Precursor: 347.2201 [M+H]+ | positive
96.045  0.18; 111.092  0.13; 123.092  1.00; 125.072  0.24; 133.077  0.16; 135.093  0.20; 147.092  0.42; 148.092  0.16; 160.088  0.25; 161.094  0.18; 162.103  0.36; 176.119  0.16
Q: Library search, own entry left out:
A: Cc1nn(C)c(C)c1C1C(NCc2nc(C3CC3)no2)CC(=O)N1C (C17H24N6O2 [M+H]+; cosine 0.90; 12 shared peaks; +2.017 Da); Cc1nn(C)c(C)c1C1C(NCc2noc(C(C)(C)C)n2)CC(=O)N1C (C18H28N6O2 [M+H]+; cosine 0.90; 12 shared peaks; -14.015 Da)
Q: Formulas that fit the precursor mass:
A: C12H29F3N6S (+0.5 ppm), C17H26N6O2 (+3.2 ppm), C22H28F2O (+5.8 ppm), C17H28F6 (+9.5 ppm); 27 CHNOPSFCl formulas within 10 ppm
Q: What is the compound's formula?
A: C17H26N6O2
Q: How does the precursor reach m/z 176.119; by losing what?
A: C7H13N3O2
Q: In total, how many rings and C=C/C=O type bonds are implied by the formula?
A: 8
Q: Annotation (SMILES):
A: CCCc1noc(CNC2CC(=O)N(C)C2c2c(C)nn(C)c2C)n1
Q: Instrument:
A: Bruker timsTOF Pro 2
Q: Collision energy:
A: 60 eV
Q: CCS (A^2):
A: 180.6
